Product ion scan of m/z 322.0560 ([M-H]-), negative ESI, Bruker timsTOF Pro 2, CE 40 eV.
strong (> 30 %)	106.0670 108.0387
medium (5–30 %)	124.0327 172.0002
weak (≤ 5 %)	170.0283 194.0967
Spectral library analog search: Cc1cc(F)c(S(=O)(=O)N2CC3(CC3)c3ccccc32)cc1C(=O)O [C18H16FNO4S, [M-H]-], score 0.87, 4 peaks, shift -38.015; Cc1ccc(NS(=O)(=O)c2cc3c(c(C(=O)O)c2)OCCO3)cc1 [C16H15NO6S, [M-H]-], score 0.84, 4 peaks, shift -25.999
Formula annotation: C15H14FNO4S
Precursor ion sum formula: C15H13FNO4S-
Single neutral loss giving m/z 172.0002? C8H8NO2
Give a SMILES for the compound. Cc1cc(F)c(S(=O)(=O)N(C)c2ccccc2)cc1C(=O)O
